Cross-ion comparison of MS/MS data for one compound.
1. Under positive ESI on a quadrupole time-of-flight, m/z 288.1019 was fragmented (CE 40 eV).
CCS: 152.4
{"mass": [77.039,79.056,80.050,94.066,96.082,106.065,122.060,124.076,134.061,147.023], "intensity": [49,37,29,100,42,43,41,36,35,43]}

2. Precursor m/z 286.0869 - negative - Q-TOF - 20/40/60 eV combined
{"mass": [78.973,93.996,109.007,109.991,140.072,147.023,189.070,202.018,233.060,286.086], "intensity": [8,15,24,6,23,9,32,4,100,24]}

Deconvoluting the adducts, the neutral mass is 287.0946 from 288.1019 as [M+H]+; 287.0942 from 286.0869 as [M-H]-.
1. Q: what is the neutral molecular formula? C11H17N3O4S
2. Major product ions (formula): from the [M-H]- precursor, 233.060 C8H13N2O4S-, 189.070 C7H13N2O2S-, 140.072 C7H10NO2-, 109.007 CH5N2O2S-, 93.996 CH4NO2S-
3. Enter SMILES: C(C#N)CN(C)S(=O)(=O)N1CC2CC1(C(=O)O)C2C
4. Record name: rac-(1R,4S,5S)-2-[(2-cyanoethyl)(methyl)sulfamoyl]-5-methyl-2-azabicyclo[2.1.1]hexane-1-carboxylic acid
